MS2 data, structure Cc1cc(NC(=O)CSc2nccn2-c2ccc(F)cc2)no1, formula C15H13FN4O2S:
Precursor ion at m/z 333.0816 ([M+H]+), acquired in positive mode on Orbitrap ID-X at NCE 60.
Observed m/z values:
| m/z | rel. int. | ion |
|---|---|---|
| 71.9898 | 27 | C2H2NS+ |
| 91.0536 | 3 |  |
| 99.0549 | 5 | C4H7N2O+ |
| 121.0443 | 11 |  |
| 128.0493 | 3 | C9H6N+ |
| 134.0399 | 3 |  |
| 135.0477 | 3 |  |
| 136.0554 | 3 |  |
| 148.0554 | 95 |  |
| 156.9847 | 13 |  |
| 166.0118 | 4 |  |
| 174.0587 | 30 |  |
| 180.0276 | 10 |  |
| 193.0228 | 20 | C9H6FN2S+ |
| 207.0387 | 100 | C10H8FN2S+ |
| 235.0337 | 20 | C11H8FN2OS+ |
